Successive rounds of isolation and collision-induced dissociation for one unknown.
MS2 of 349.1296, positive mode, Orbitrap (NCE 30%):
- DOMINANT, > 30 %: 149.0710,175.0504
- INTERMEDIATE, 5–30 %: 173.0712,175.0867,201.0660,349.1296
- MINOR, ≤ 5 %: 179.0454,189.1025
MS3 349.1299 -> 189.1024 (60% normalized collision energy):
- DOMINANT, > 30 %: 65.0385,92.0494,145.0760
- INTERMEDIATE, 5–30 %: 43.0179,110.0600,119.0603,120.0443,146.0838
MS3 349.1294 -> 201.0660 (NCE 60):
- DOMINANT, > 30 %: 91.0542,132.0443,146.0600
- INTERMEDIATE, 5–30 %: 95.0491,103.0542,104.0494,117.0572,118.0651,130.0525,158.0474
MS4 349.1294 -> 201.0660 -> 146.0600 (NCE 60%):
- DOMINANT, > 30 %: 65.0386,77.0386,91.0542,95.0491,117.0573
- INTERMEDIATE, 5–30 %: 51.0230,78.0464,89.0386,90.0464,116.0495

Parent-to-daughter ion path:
C19H17N4O3+ -(C8H8N2O)-> C11H9N2O2+ -(C2HNO)-> C9H8NO+
ADDUCT	[M+H]+
FORMULA	C19H16N4O3
SMILES	Cc1ccc(NC(=O)c2ccc3[nH]c(=O)n(C)c3c2)cc1-c1ncco1
